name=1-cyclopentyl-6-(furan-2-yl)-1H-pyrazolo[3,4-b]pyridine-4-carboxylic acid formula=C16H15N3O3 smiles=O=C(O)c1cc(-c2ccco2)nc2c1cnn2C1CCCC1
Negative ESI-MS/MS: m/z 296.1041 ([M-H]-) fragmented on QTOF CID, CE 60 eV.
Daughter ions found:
183.0437:1000, 169.0770:682 (C11H9N2-), 182.0364:396 (C10H4N3O-), 155.0490:296, 167.0606:249 (C11H7N2-), 116.0245:231 (C6H2N3-), 154.0414:147 (C9H4N3-), 128.0389:121, 195.0937:108, 169.0851:86, 197.0701:73, 196.0638:72 (C12H8N2O-), 115.0316:71
